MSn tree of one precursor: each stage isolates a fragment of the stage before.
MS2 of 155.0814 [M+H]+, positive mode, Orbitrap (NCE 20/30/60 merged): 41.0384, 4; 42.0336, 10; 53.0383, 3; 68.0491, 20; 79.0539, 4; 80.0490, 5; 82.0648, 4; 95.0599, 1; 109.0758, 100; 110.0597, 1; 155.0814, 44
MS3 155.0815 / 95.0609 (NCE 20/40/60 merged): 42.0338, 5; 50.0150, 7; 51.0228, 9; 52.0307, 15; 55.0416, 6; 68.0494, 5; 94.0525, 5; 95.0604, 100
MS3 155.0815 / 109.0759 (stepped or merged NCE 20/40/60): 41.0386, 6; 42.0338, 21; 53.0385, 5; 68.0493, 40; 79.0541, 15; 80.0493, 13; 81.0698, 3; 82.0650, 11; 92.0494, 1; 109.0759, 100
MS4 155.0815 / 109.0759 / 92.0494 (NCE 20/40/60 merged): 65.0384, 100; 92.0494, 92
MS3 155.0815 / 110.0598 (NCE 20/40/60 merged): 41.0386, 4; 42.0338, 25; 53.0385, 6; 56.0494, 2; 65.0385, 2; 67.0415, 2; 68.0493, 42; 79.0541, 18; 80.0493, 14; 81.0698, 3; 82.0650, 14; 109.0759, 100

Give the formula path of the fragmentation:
C7H11N2O2+, minus C2H4O2 gives C5H7N2+
C7H11N2O2+, minus CH2O2 gives C6H9N2+, minus H3N gives C6H6N+
C7H11N2O2+, minus CH3NO gives C6H8NO+
What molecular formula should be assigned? C7H10N2O2. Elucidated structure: c1(C)cc(C)nn1CC(=O)O.
